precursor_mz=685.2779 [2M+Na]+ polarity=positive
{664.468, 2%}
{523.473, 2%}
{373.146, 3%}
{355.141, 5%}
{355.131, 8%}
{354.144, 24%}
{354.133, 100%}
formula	C19H17N5O
rdbe	14
instrument	Bruker timsTOF Pro 2
collision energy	20/40 eV combined
ccs	279.1
